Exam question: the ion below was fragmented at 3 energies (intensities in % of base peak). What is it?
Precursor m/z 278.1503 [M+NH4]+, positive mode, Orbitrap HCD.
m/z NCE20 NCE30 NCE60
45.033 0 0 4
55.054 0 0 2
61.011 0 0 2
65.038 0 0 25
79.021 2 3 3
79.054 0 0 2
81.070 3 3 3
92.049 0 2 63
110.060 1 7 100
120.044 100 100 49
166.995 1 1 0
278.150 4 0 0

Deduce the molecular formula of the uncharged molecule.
C14H16N2O3
Any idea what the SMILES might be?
CN1Cc2c(NC(=O)C3(C)COC3)cccc2C1=O
